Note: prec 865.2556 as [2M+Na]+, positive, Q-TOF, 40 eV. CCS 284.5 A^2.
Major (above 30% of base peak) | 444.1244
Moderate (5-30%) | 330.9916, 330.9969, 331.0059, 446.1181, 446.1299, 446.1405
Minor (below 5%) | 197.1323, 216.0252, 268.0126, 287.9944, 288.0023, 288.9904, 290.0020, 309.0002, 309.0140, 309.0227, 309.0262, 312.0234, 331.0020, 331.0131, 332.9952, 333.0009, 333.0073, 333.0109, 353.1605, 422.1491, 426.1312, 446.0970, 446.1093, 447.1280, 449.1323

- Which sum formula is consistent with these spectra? C19H24ClN5O2S
- Translate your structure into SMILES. CC1CCCCC1NC(=O)NC(=O)CSc1nnc(-c2ccccc2Cl)n1C
